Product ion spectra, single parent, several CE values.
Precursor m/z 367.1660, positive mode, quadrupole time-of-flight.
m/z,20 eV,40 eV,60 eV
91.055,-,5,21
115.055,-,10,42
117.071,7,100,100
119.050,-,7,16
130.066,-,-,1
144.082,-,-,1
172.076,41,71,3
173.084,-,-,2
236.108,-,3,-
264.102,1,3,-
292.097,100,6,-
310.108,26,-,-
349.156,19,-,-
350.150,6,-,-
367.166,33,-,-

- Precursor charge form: [M+H]+
- Formula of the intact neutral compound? C21H22N2O4
- Structural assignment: Cc1ccccc1-c1cnc(COc2cccc(C(=O)NCC(C)O)c2)o1
